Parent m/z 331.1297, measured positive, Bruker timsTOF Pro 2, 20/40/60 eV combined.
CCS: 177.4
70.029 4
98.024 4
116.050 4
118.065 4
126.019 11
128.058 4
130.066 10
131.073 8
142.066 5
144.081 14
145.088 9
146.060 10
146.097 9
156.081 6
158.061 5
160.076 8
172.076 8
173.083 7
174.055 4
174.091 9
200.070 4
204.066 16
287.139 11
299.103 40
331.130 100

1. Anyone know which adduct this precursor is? [M+H]+
2. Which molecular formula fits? C17H18N2O5
3. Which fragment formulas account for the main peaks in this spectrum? 299.103 C16H15N2O4+; 287.139 C16H19N2O3+; 204.066 C11H10NO3+; 144.081 C10H10N+; 126.019 C5H4NO3+
4. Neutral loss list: CH4O (methanol) to 299.103, CO2 (carbon dioxide) to 287.139
5. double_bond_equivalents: 10
6. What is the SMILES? COC(=O)c1cc(C)c2c(c1)CCCN2C(=O)c1cc(OC)no1
